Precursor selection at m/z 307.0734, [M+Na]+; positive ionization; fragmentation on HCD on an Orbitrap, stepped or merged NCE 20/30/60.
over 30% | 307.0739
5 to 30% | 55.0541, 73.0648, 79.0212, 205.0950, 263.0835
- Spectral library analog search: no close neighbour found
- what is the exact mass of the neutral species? 284.0831
- what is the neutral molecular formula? C12H16N2O4S
- Connectivity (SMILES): O=C(O)c1csc(CCNC(=O)C2CCCCO2)n1
